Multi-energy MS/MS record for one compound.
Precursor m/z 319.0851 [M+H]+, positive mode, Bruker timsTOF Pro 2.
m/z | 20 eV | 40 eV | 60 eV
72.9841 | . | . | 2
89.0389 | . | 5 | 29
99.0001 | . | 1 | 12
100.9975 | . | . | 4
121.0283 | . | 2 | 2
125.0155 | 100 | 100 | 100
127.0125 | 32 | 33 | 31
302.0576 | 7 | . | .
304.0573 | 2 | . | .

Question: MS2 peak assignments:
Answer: 125.0155 C7H6Cl+; 89.0389 C7H5+
Question: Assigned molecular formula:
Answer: C16H15ClN2O3
Question: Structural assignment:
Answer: NC(=O)c1ccccc1OCC(=O)NCc1cccc(Cl)c1
Question: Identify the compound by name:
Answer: 2-({[(3-chlorophenyl)methyl]carbamoyl}methoxy)benzamide
